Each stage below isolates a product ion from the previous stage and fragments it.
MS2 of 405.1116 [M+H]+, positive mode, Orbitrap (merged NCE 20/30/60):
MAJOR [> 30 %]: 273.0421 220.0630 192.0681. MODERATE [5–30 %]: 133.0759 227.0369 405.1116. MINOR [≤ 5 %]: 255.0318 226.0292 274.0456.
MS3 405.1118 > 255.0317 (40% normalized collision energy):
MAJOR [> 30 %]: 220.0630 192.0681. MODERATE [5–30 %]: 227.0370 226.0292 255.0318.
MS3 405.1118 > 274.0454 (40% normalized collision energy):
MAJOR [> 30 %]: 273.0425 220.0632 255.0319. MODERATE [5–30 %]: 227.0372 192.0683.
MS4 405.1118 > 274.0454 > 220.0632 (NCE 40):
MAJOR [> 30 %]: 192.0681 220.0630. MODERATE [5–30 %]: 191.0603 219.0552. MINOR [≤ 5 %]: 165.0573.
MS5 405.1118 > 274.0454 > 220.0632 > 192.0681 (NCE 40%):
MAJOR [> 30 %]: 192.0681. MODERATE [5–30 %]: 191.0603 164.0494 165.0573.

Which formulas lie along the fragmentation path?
C22H18ClN4O2+ -(C8H10N2O)-> C14H8ClN2O+
1. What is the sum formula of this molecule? C22H17ClN4O2
2. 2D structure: CC(=O)Nc1ccc(NC(=O)c2nc3ccccn3c2-c2ccc(Cl)cc2)cc1
3. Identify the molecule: 3-(4-CHLOROPHENYL)-N-(4-ACETAMIDOPHENYL)IMIDAZO[1,2-A]PYRIDINE-2-CARBOXAMIDE
